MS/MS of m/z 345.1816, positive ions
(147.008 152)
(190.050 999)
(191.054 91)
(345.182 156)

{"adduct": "[M+H]+", "formula": "C19H24N2O4", "fragments": "190.050 C10H8NO3+; 147.008 C8H3O3+", "groups": "amide; lactam; benzene ring; piperidine", "smiles": "O=C1NCCOc2ccc(C(=O)N3CCC4(CCOCC4)CC3)cc21", "name": "7-{3-oxa-9-azaspiro[5.5]undecane-9-carbonyl}-2,3,4,5-tetrahydro-1,4-benzoxazepin-5-one", "instrument": "Bruker timsTOF Pro 2", "collision_energy": "40 eV", "ccs": "187.7"}
